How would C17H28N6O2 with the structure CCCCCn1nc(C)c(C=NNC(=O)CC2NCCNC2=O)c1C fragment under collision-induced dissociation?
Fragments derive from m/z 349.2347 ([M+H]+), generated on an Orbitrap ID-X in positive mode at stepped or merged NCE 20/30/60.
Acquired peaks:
| Ion m/z | Relative |
| ---: | ---: |
| 209.176 | 100 |
| 99.055 | 62 |
| 349.235 | 43 |
| 71.060 | 32 |
| 251.187 | 17 |
| 289.166 | 12 |
| 122.071 | 11 |
| 167.154 | 10 |
| 141.065 | 9 |
| 139.098 | 9 |
| 97.076 | 8 |
| 192.149 | 6 |
| 71.085 | 5 |
| 235.156 | 4 |
| 42.034 | 4 |
| 113.071 | 4 |
| 321.240 | 3 |
| 136.087 | 3 |
| 68.049 | 3 |
| 43.054 | 2 |
